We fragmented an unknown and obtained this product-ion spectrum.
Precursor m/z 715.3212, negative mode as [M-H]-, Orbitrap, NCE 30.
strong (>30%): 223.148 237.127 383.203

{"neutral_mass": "716.3282", "precursor_ion": "C36H43N8O8-", "formula": "C36H44N8O8", "rdbe": "19", "class": "Organic acids and derivatives > Carboxylic acids and derivatives > Amino acids, peptides, and analogues", "groups": "lactam; phenol; benzene ring; indole; pyrrolidine", "smiles": "CC(C)C1NC(=O)CNC(=O)C2CCCN2C(=O)C(Cc2c[nH]c3ccccc23)NC(=O)CNC(=O)C(Cc2ccc(O)cc2)NC(=O)CNC1=O", "name": "Cyclo(glycyltryptophylprolylglycylvalylglycyltyrosyl)"}
